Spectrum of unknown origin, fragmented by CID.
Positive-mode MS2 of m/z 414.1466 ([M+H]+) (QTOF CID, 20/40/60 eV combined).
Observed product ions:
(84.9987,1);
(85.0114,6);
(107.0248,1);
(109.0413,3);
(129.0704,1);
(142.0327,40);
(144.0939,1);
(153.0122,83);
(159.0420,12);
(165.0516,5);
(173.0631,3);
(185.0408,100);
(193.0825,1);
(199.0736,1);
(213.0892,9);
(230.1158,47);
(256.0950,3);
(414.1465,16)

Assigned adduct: [M+H]+. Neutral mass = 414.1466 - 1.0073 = 413.1393 Da.
formula_candidates=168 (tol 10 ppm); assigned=C19H22F3N3O2S; error=+2.0 ppm; rdbe=9
Fragments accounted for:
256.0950 C13H13F3NO+, loss of C6H10N2OS
230.1158 C12H15F3N+, loss of C7H8N2O2S
213.0892 C12H12F3+, loss of C7H11N3O2S
159.0420 C8H6F3+, loss of C11H17N3O2S
153.0122 C6H5N2OS+, loss of C13H18F3NO
142.0327 C6H8NOS+, loss of C13H15F3N2O
Interpreted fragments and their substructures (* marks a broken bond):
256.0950 *C(=O)N1CCC(c2ccc(C(F)(F)F)cc2)CC1
230.1158 *N1CCC(c2ccc(C(F)(F)F)cc2)CC1
213.0892 *CCC(CC*)c1ccc(C(F)(F)F)cc1
159.0420 *C(*)c1ccc(C(F)(F)F)cc1
Verdict: COCc1nc(CNC(=O)N2CCC(c3ccc(C(F)(F)F)cc3)CC2)cs1 (formula C19H22F3N3O2S).
